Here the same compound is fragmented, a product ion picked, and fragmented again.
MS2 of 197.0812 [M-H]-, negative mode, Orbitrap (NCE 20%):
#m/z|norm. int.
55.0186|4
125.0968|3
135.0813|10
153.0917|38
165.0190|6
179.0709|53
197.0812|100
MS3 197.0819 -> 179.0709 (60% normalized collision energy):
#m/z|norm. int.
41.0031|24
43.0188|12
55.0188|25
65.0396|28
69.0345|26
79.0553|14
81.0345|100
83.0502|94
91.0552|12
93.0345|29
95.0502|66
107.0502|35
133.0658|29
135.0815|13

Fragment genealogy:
C10H13O4- -(H2O)-> C10H11O3-
Formula	C10H14O4
Class	Lipids and lipid-like molecules > Fatty Acyls > Fatty acids and conjugates
Smiles	CC1=C(CCCCC(=O)O)COC1=O
Name	5-(4-methyl-5-oxo-2H-furan-3-yl)pentanoic acid
